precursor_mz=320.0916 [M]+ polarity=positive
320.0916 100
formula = C19H14NO4+
precursor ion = C19H14NO4+
instrument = Orbitrap ID-X
collision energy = NCE 20
